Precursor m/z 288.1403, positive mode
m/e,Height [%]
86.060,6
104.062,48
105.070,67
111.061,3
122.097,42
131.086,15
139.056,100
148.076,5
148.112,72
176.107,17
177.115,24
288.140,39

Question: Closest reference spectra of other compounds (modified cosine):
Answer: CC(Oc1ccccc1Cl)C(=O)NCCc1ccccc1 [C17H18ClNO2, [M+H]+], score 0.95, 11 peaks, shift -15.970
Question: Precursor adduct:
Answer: [M+H]+
Question: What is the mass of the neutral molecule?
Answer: 287.1322
Question: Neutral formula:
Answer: C17H18FNO2
Question: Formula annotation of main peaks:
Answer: 177.115 C11H15NO+, 176.107 C11H14NO+, 148.112 C10H14N+, 139.056 C8H8FO+, 122.097 C8H12N+, 105.070 C8H9+, 104.062 C8H8+, 86.060 C4H8NO+
Question: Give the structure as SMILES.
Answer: c1ccc(CCNC(=O)C(C)Oc2ccc(F)cc2)cc1
Question: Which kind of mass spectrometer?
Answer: Bruker timsTOF Pro 2
Question: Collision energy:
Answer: 20 eV
Question: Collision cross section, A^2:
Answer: 167.5
